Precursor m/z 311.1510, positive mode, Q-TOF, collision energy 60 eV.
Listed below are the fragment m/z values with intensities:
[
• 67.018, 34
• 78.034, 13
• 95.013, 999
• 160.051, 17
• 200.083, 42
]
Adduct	[M+H]+
Formula	C17H18N4O2
Smiles	CC(C)(C)c1cc(NC(=O)c2ccoc2)n(-c2ccccn2)n1
Name	N-[3-tert-butyl-1-(pyridin-2-yl)-1H-pyrazol-5-yl]furan-3-carboxamide
